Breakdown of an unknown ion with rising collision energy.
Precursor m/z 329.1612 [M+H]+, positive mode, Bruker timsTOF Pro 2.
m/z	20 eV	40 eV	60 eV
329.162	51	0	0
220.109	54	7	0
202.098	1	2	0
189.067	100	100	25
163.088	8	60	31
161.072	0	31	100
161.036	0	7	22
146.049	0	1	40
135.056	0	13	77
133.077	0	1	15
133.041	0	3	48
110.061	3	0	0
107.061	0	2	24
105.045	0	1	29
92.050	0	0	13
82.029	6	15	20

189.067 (C10H9N2O2+) rules the low-energy spectrum, and 161.072 (C9H9N2O+) rules the high-energy one.
Q: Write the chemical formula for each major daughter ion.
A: 220.109 C11H14N3O2+; 189.067 C10H9N2O2+; 163.088 C9H11N2O+; 161.072 C9H9N2O+; 161.036 C8H5N2O2+; 146.049 C8H6N2O+; 135.056 C7H7N2O+; 133.077 C8H9N2+
Q: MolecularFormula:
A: C17H20N4O3
Q: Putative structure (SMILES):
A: CCc1nocc1CN(C)C(=O)c1ccc2[nH]c(=O)n(CC)c2c1
